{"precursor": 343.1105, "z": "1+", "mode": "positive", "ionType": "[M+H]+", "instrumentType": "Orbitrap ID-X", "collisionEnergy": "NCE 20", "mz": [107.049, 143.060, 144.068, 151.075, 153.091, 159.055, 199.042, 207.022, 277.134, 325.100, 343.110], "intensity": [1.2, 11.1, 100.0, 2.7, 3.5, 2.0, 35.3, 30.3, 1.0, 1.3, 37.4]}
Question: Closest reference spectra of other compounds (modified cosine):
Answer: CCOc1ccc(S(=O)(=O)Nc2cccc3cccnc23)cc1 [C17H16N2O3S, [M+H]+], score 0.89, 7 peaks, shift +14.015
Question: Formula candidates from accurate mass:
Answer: C15H16F2N2O5 (+1.4 ppm), C18H18N2O3S (-1.7 ppm), C12H20ClF5O3 (+3.2 ppm), C11H20F5O4P (+3.8 ppm), C11H24ClN4O2PS (-4.1 ppm); 46 CHNOPSFCl formulas within 5 ppm
Question: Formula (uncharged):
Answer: C18H18N2O3S
Question: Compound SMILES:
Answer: CCOc1cc(C)ccc1S(=O)(=O)Nc1cccc2cccnc12
